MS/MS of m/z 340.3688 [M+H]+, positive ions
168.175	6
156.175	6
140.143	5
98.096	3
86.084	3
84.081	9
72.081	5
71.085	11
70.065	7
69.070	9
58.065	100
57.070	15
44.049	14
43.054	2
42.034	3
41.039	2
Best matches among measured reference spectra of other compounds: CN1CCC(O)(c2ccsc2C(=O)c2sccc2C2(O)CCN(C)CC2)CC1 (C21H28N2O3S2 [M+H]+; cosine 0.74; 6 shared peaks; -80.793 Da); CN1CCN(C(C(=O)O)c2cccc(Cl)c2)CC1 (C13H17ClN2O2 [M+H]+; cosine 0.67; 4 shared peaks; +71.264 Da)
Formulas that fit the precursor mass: C21H45N3 (+0.5 ppm)
Candidate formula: C21H45N3
Unsaturation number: 1
Compound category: Organoheterocyclic compounds > Diazinanes
Enter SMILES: CCCCC(CC)CN1CN(CC(CC)CCCC)CC(C)(N)C1
Common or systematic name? hexetidine
Instrument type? Orbitrap ID-X
Energy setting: 60% (normalized)
